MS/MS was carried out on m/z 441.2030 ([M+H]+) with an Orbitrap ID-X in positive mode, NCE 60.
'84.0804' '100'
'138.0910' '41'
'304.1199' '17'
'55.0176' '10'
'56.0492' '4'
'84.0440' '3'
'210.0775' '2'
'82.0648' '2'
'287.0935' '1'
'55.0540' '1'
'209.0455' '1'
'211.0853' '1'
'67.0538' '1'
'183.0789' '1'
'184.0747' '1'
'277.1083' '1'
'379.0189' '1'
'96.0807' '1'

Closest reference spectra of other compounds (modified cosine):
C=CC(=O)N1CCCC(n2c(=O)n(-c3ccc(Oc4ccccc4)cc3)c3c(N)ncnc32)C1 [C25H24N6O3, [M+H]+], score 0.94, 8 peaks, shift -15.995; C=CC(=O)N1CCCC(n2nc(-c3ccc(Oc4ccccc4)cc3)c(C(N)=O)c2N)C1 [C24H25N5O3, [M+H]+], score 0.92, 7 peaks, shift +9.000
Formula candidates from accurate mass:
C17H25F5N6O2 (-0.4 ppm), C25H24N6O2 (-0.8 ppm), C13H31ClF2N6O6 (-1.0 ppm), C24H34ClFO2S (+1.2 ppm), C13H27F2N10O3P (-3.6 ppm); 86 CHNOPSFCl formulas within 5 ppm
Identify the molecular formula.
C25H24N6O2
Based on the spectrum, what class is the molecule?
Diphenylethers
Assigned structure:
Nc1ncnc2c1c(-c1ccc(Oc3ccccc3)cc1)nn2C1CCCN(C(=O)C=C)C1
Compound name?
Ibrutinib
